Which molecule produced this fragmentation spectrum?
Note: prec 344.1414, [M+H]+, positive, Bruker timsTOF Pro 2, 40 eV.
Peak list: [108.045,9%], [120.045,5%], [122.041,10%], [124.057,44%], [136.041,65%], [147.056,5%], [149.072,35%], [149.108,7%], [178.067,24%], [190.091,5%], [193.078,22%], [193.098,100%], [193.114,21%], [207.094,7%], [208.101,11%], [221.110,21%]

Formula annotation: C18H18FN3O3
Suggested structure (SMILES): CN(Cc1ncccc1C(=O)O)C1CCN(c2ccccc2F)C1=O
